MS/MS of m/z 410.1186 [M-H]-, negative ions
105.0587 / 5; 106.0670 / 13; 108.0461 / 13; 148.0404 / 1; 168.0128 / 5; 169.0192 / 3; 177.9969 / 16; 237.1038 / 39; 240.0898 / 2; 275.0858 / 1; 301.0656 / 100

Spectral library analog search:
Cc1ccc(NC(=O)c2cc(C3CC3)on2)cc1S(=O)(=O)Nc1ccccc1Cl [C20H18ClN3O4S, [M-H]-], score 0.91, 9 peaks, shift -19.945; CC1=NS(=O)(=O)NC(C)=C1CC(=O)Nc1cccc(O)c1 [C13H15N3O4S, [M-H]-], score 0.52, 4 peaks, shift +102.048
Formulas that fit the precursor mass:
C21H21N3O4S (+1.5 ppm), C23H23Cl2N3 (-2.5 ppm), C11H27Cl2N5O7 (-7.0 ppm), C10H27ClFN7O3S2 (-7.4 ppm); 176 CHNOPSFCl formulas within 10 ppm
Identify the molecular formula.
C21H21N3O4S
Annotate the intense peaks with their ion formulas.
301.0656 C15H13N2O3S-, 177.9969 C8H4NO2S-, 108.0461 C6H6NO-, 106.0670 C7H8N-, 105.0587 C7H7N-
Which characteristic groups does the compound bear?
amide, aniline nitrogen, sulfonamide, benzene ring
What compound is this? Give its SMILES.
Cc1cccc(NS(=O)(=O)c2cc(NC(=O)c3cc(C4CC4)on3)ccc2C)c1
Instrument:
Bruker timsTOF Pro 2
Which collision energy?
40 eV
Collision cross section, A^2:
205.8
